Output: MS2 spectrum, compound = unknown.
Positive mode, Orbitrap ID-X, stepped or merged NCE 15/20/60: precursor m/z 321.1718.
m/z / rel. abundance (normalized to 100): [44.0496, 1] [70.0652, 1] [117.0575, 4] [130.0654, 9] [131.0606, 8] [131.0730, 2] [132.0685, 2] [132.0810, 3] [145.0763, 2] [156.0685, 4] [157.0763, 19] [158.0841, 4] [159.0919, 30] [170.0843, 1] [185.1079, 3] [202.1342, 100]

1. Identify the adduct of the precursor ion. [M+H]+
2. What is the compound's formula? C19H20N4O
3. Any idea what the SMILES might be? O=C(Nc1ccccc1)N1CCN(c2cccc3[nH]ccc23)CC1
4. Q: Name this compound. iGOT1-01
